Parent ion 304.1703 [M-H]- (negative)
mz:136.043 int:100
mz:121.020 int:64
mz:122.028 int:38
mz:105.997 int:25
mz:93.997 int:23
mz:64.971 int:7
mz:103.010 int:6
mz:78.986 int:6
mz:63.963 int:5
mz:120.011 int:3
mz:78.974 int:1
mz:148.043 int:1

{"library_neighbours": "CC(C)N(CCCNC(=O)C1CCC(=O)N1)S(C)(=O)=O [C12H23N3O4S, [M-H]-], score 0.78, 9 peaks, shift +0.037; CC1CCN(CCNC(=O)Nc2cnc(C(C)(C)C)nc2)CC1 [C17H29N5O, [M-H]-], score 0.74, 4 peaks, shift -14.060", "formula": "C13H27N3O3S", "fragments": "136.043 C4H10NO2S-; 122.028 C3H8NO2S-; 121.020 C3H7NO2S-; 105.997 C2H4NO2S-; 93.997 CH4NO2S-", "groups": "sulfonamide; urea; piperidine", "smiles": "CC(C)NS(=O)(=O)CCNC(=O)N1CCC(C)C(C)C1", "instrument": "Bruker timsTOF Pro 2", "collision_energy": "40 eV", "ccs": "173.7"}
